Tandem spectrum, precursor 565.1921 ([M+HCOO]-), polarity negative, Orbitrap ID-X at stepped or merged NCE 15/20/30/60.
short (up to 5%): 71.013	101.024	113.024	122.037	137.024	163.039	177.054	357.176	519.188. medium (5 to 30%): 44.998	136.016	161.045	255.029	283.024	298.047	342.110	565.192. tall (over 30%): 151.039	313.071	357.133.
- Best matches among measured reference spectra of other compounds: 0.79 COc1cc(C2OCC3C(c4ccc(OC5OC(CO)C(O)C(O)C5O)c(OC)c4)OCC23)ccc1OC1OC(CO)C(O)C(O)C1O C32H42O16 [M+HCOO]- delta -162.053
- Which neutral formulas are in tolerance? C12H26F6N10O6 (-0.4 ppm), C26H32O11 (-1.1 ppm), C22H29ClN8O5 (-2.0 ppm); 208 CHNOPSFCl formulas within 5 ppm
- Chemical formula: C26H32O11
- What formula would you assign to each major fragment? 357.133 C20H21O6-, 342.110 C19H18O6-, 151.039 C8H7O3-, 136.016 C7H4O3-, 44.998 CHO2-
- Unsaturation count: 11
- Compound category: Lignans, neolignans and related compounds > Lignan glycosides
- npclassifier: Shikimates and Phenylpropanoids; Lignans; Furofuranoid lignans
- Proposed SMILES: COc1cc(C2OCC3C(c4ccc(OC5OC(CO)C(O)C(O)C5O)c(OC)c4)OCC23)ccc1O
- Give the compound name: Epipinoresinol-4'-O-|A-D-glucoside
- In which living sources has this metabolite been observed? Cistanche tubulosa, Cistanche phelypaea, Balanophora japonica and others
